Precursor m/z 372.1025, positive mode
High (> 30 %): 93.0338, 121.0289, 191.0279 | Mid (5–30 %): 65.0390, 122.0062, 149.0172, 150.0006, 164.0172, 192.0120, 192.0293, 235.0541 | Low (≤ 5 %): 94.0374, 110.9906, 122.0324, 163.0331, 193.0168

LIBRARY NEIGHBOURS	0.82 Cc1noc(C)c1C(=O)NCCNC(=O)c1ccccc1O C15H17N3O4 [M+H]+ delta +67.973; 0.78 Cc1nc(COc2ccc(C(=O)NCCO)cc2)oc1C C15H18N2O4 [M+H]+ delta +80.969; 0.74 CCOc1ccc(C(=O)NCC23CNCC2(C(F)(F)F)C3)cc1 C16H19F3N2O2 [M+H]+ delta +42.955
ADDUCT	[M+H]+
FORMULA	C18H17N3O4S
FRAGMENTS	192.0120 C9H6NO2S+, 191.0279 C9H7N2OS+, 122.0062 C6H4NS+, 121.0289 C7H5O2+, 93.0338 C6H5O+
GROUPS	amide; phenol; benzene ring; thiophene
SMILES	Cc1oc(-c2cccs2)nc1C(=O)NCCNC(=O)c1ccc(O)cc1
INSTRUMENT	Bruker timsTOF Pro 2
COLLISION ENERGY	60 eV
CCS	195.4
